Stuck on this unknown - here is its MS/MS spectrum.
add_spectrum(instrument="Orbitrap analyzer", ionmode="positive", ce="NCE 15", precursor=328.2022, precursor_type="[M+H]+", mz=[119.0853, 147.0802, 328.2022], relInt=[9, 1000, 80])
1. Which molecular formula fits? C19H25N3O2
2. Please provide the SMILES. OC1CC(Cn2cccn2)CC1NCc1ccc(OC2CC2)cc1
